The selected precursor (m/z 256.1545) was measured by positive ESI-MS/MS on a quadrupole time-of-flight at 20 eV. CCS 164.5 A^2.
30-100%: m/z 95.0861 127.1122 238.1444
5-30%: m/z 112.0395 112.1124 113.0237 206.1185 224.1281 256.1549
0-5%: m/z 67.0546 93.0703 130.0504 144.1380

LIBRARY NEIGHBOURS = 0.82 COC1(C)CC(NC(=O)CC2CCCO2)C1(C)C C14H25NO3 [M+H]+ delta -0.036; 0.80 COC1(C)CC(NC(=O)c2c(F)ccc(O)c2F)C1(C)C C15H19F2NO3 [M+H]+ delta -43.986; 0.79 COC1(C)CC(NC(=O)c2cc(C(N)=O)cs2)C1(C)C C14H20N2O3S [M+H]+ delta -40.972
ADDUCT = [M+H]+
CANDIDATE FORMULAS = C13H21NO4 (+0.6 ppm), C11H23F2NOS (+1.5 ppm), C10H22FNO5 (-3.8 ppm), C8H22ClN5O2 (+4.0 ppm), C11H18FN5O (-9.1 ppm); 8 CHNOPSFCl formulas within 10 ppm
FORMULA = C13H21NO4
NEUTRAL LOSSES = H2O (water) to 238.1444
SMILES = COC1(C)CC(NC(=O)C2CC2C(=O)O)C1(C)C
NAME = 2-[(3-methoxy-2,2,3-trimethylcyclobutyl)carbamoyl]cyclopropane-1-carboxylic acid
